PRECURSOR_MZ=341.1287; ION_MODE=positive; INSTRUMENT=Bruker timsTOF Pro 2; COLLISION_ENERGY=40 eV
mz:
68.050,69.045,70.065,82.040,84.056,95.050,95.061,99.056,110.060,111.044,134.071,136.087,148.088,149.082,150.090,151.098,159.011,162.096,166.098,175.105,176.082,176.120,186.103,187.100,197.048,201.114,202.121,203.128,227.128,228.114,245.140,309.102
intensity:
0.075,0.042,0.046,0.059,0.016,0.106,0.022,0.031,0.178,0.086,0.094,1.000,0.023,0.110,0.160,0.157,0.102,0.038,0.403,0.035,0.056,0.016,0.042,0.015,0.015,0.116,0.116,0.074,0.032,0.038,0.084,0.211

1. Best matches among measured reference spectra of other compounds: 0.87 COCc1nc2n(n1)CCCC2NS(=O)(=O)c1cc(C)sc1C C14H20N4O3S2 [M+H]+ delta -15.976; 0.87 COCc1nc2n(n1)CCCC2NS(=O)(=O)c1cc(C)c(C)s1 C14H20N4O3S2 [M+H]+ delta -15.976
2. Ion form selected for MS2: [M+H]+
3. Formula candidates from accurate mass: C14H20N4O4S (+2.6 ppm), C10H19F2N6O3P (-3.0 ppm), C12H22FN2O6P (+4.3 ppm), C14H21ClN6S (-6.7 ppm); 71 CHNOPSFCl formulas within 10 ppm
4. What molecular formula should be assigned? C14H20N4O4S
5. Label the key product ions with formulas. 309.102 C13H17N4O3S+; 166.098 C8H12N3O+; 136.087 C7H10N3+
6. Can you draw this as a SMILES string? COCc1nc2n(n1)CCCC2NS(=O)(=O)c1cc(C)oc1C
7. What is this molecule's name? N-[2-(methoxymethyl)-5H,6H,7H,8H-[1,2,4]triazolo[1,5-a]pyridin-8-yl]-2,5-dimethylfuran-3-sulfonamide
